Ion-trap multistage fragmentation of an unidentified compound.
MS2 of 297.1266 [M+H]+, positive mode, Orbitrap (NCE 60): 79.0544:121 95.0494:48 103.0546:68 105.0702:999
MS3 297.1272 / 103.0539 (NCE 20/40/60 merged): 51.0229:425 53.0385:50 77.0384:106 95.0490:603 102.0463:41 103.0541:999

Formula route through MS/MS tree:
C14H21N2O3S+, minus C6H14N2O3S gives C8H7+
{"formula": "C14H20N2O3S", "smiles": "Cc1cccc(CNC2(C(N)=O)CCS(=O)(=O)CC2)c1"}
